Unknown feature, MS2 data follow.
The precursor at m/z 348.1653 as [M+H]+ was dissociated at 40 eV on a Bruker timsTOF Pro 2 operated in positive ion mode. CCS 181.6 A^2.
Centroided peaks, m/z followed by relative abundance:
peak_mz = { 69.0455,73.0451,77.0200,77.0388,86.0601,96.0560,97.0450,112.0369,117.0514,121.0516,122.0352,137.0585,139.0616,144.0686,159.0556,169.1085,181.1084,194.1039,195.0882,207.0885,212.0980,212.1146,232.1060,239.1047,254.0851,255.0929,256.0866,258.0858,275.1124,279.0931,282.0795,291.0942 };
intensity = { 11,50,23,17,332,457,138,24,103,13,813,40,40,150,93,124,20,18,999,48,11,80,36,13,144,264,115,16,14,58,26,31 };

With [M+H]+ as the ion type, we get M = 348.1653 - 1.0073 = 347.1580.
Accurate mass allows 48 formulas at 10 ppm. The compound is C14H20F3N5O2 (+3.2 ppm, 6 rings plus double bonds).
Proposed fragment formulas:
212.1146 C8H14N5O2+, loss of C6H7F3
195.0882 C8H11N4O2+, loss of C6H10F3N
169.1085 C7H13N4O+, loss of C7H8F3NO
137.0585 C6H8F3+, loss of C8H13N5O2
122.0352 C5H4N3O+, loss of C9H17F3N2O
117.0514 C6H7F2+, loss of C8H14FN5O2
97.0450 C6H6F+, loss of C8H15F2N5O2
96.0560 C4H6N3+, loss of C10H15F3N2O2
86.0601 C4H8NO+, loss of C10H13F3N4O
Substructures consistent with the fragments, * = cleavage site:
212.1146 *NC(=O)Nc1ccn(CC(=O)N(C)C)n1
195.0882 *C(=O)Nc1ccn(CC(=O)N(C)C)n1
169.1085 *Nc1ccn(CC(=O)N(C)C)n1
137.0585 *C(C)(C1CC1)C(F)(F)F
The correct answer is 2-(3-{[(2-cyclopropyl-1,1,1-trifluoropropan-2-yl)carbamoyl]amino}-1H-pyrazol-1-yl)-N,N-dimethylacetamide, C14H20F3N5O2, SMILES CN(C)C(=O)Cn1ccc(NC(=O)NC(C)(C2CC2)C(F)(F)F)n1.
